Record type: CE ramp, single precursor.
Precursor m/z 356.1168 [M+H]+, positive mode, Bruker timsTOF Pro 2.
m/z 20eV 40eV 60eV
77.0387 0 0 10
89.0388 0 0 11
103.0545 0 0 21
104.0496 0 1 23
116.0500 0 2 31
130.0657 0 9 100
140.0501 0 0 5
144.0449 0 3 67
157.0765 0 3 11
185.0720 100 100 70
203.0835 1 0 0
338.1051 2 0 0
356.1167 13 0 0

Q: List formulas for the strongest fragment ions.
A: 157.0765 C10H9N2+, 144.0449 C9H6NO+, 130.0657 C9H8N+, 116.0500 C8H6N+, 104.0496 C7H6N+, 103.0545 C8H7+, 89.0388 C7H5+, 77.0387 C6H5+
Q: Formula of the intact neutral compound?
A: C19H18ClN3O2
Q: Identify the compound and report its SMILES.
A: COc1cc(Cl)c(C)cc1NC(=O)c1nc(-c2ccccc2)[nH]c1C
